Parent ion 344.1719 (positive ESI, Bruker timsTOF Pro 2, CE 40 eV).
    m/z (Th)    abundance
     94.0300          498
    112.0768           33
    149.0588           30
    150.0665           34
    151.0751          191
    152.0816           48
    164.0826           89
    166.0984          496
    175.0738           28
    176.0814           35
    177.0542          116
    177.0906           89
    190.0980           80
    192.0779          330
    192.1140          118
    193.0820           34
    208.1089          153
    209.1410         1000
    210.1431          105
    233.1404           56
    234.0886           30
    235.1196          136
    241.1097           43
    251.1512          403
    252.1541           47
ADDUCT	[M+H]+
CANDIDATE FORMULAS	C17H21N5O3 (+0.5 ppm), C14H22FN5O4 (-2.8 ppm), C16H26ClN3O3 (-4.8 ppm), C12H27FN3O5P (-7.6 ppm); 41 CHNOPSFCl formulas within 10 ppm
FORMULA	C17H21N5O3
FRAGMENTS	251.1512 C12H19N4O2+; 209.1410 C10H17N4O+; 192.0779 C9H10N3O2+; 166.0984 C8H12N3O+; 94.0300 C5H4NO+
SMILES	COc1ccc(NC(=O)c2ccc[nH]2)c(N2CCN(C(C)=O)CC2)n1
